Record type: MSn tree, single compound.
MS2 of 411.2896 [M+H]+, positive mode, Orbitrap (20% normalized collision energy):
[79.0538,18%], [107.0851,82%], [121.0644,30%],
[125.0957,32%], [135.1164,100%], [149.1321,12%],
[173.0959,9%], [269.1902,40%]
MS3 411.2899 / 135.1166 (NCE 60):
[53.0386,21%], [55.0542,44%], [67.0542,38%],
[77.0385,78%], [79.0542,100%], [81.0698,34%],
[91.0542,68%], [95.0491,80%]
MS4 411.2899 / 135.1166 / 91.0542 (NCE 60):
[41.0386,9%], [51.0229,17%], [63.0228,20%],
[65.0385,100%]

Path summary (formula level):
C27H39O3+, minus C17H24O3 gives C10H15+, minus C3H8 gives C7H7+
1. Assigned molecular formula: C27H38O3
2. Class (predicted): Steroid esters
3. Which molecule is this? Boldenone Cypionate
4. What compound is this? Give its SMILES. C12CCC3=CC(=O)C=CC3(C)C1CCC1(C)C(OC(=O)CCC3CCCC3)CCC21
